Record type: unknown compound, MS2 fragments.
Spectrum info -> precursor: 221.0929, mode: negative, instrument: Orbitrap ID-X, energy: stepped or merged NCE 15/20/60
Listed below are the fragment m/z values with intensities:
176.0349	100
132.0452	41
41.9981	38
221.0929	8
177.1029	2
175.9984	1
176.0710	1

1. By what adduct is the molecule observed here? [M-H]-
2. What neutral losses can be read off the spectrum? C2H7N (dimethylamine or ethylamine) to 176.0349
3. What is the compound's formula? C11H14N2O3
4. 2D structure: N(C(=O)N(C)C)c1ccc(C)cc1C(=O)O
